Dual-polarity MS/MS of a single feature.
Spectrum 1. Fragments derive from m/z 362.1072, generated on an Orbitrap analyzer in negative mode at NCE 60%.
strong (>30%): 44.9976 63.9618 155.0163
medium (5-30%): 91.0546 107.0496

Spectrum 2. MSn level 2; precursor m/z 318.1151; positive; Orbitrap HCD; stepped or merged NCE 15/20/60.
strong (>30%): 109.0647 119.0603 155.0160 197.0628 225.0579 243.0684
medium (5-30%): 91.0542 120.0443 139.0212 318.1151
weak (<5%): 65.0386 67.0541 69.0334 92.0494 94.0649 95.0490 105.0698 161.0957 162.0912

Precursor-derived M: 317.1090 from 362.1072 as [M+HCOO]-; 317.1078 from 318.1151 as [M+H]+.
Deduce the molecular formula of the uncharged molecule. C17H19NO3S
Fragment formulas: from the [M+HCOO]- precursor, 91.0546 C7H7-; 63.9618 O2S-
Proposed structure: Cc1ccc(S(=O)(=O)CCCC(=O)Nc2ccccc2)cc1
Record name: N-phenyl-4-tosylbutanamide
